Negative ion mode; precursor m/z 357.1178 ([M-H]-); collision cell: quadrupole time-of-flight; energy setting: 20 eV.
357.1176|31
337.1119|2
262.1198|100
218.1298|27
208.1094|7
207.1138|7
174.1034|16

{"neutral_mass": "358.1253", "candidate_formulas": "C15H17F3N4O3 (-0.6 ppm), C12H18N6O7 (+3.9 ppm), C15H23ClN4O2S (+5.7 ppm), C17H20F2O6 (+6.4 ppm), C15H20F2N4O2S (-6.8 ppm); 91 CHNOPSFCl formulas within 10 ppm", "formula": "C15H17F3N4O3", "smiles": "CC1Cc2c(nn(C)c2C(=O)NCc2cc(C(F)(F)F)no2)C(C)O1"}
